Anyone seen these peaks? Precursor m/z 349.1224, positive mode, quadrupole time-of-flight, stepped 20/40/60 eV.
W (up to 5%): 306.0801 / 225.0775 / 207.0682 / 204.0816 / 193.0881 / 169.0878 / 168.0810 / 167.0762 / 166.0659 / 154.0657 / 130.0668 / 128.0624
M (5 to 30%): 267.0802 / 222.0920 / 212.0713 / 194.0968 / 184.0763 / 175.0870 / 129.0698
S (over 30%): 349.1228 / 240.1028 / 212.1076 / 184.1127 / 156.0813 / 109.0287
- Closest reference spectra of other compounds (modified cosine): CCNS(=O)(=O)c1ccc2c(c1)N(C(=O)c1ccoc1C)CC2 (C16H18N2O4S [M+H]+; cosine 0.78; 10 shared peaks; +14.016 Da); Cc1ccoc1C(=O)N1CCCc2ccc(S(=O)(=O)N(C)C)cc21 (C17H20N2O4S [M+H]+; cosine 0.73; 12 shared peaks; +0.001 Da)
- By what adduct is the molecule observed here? [M+H]+
- Best-fit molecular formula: C17H20N2O4S
- Elucidated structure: Cc1occc1C(=O)N1CCCc2ccc(S(=O)(=O)N(C)C)cc21
